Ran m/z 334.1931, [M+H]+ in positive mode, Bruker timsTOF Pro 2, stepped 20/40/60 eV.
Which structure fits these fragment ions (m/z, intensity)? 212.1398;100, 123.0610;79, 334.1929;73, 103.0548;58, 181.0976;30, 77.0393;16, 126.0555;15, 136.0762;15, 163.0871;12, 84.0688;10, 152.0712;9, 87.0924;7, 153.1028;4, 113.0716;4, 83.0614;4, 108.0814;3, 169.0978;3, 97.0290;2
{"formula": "C18H24FN3O2", "smiles": "c1(F)cccc(C(C)N2CCN(C(=O)C3(C(=O)NC)CC3)CC2)c1"}
